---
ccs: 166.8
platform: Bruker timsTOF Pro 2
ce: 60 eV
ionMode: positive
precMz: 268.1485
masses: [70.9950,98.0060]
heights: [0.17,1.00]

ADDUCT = [M+H]+
FORMULA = C13H21N3OS
FRAGMENTS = 98.0060 C4H4NS+
SMILES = CCC1(CNC(=O)NCc2cscn2)CCCC1
